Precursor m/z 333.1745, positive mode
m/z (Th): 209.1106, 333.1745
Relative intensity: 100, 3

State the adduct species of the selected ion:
[M+H]+
Monoisotopic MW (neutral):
332.1671
Give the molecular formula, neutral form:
C17H24N4OS
Major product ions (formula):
209.1106 C11H17N2S+
rdbe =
8
Give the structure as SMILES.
CCc1nc(CN2CCCCC2c2nnc(C3CCC3)o2)cs1
MS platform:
Orbitrap ID-X
Energy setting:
15% (normalized)
